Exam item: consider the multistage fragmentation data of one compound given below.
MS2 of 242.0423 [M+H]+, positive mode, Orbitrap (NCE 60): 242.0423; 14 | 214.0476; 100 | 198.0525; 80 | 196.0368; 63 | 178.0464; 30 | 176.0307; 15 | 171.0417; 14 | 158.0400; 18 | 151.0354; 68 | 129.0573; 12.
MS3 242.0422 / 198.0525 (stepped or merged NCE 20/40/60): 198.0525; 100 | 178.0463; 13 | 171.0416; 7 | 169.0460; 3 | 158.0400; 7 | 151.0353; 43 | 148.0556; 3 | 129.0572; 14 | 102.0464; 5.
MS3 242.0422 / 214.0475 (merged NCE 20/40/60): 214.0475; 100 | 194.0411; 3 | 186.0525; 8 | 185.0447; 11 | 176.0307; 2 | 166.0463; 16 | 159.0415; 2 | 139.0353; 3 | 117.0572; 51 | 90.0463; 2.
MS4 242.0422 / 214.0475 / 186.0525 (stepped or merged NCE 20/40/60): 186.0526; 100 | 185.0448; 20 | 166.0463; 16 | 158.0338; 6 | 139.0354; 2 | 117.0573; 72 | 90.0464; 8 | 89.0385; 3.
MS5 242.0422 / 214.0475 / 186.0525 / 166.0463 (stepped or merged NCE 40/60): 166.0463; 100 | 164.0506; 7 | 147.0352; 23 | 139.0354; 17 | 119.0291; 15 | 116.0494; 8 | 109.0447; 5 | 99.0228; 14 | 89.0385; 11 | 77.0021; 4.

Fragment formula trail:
C11H7F3NO2+, minus CO2 gives C10H7F3N+
C11H7F3NO2+, minus CO gives C10H7F3NO+, minus CO gives C9H7F3N+, minus FH gives C9H6F2N+
Formula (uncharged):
C11H6F3NO2
Which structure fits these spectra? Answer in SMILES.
O=C(O)c1cncc2c(C(F)(F)F)cccc12
